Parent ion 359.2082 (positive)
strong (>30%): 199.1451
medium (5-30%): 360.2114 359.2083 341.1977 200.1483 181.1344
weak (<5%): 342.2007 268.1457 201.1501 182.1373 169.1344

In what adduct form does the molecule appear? [M+H]+. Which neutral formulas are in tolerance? C19H26N4O3 (+1.2 ppm), C19H29ClF2N2 (+6.1 ppm), C12H31FN6OS2 (+6.8 ppm); 44 CHNOPSFCl formulas within 10 ppm. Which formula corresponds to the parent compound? C19H26N4O3. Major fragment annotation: 341.1977 C19H25N4O2+, 199.1451 C10H19N2O2+, 181.1344 C10H17N2O+. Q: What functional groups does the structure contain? amide; alcohol; tertiary amine; benzene ring; piperidine. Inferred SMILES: CN(C)C(=O)CC1(O)CCCN(Cc2nc(Cc3ccccc3)no2)C1. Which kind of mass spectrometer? Bruker timsTOF Pro 2. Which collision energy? 20 eV. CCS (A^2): 184.0.
